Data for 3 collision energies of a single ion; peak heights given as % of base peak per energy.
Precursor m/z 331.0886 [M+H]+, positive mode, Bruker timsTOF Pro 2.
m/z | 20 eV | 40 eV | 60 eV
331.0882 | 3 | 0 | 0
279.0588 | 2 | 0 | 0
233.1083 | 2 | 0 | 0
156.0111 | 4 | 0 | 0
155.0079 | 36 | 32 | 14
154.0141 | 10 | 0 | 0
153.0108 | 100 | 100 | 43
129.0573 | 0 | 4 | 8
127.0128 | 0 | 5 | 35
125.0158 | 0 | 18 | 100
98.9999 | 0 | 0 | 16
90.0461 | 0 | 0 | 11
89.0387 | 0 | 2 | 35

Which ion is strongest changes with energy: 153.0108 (C8H6ClO+) at the low end, 125.0158 (C7H6Cl+) at the high end.
Question: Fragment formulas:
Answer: 153.0108 C8H6ClO+; 125.0158 C7H6Cl+; 90.0461 C7H6+; 89.0387 C7H5+
Question: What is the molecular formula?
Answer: C14H19ClN2O3S
Question: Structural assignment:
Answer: Cc1ccc(C(=O)N(CCNS(C)(=O)=O)C2CC2)c(Cl)c1
